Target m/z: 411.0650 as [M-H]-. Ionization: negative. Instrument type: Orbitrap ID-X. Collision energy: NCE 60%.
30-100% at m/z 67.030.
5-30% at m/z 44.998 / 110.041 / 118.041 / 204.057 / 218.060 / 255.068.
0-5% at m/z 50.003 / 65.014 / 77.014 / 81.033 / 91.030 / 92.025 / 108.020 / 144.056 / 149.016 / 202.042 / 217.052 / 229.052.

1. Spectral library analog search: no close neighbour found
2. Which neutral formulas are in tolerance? C14H17N6O5PS (+1.0 ppm), C19H19F2O4PS (+3.2 ppm), C20H14ClFN4O3 (-3.8 ppm), C12H14F6N2O7 (+4.3 ppm), C13H23Cl2FO9 (+4.8 ppm); 132 CHNOPSFCl formulas within 5 ppm
3. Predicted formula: C20H14ClFN4O3
4. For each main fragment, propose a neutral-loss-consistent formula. 118.041 C6H4N3-; 67.030 C3H3N2-; 44.998 CHO2-
5. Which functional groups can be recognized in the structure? carboxylic acid, amide, benzene ring, pyrazole, aryl fluoride, aryl chloride
6. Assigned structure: O=C(O)C1=CC(c2ccc(Cl)cc2)n2ncc(C(=O)Nc3ccc(F)cc3)c2N1
7. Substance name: 7-(4-CHLOROPHENYL)-3-[(4-FLUOROPHENYL)CARBAMOYL]-4H,7H-PYRAZOLO[1,5-A]PYRIMIDINE-5-CARBOXYLIC ACID
